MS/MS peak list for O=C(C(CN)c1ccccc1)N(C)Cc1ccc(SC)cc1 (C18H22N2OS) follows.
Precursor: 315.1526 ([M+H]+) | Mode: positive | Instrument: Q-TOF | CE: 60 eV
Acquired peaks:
mz:122.0188; I:100; id:C7H6S+
mz:137.0425; I:81; id:C8H9S+
mz:121.0111; I:27; id:C7H5S+
mz:78.0463; I:9; id:C6H6+
mz:139.0389; I:5
mz:91.0544; I:3; id:C7H7+
mz:104.0623; I:2; id:C8H8+
